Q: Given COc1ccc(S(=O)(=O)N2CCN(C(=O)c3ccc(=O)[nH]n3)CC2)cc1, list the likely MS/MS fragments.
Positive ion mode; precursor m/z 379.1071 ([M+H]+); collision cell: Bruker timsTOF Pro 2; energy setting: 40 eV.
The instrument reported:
# mz,Abundance,assignment
107.0501,100,C7H7O+
171.0119,70,C7H7O3S+
123.0451,57,
77.0390,43,C6H5+
135.0569,20,
92.0262,16,
123.0196,15,C5H3N2O2+
152.0455,10,C6H6N3O2+
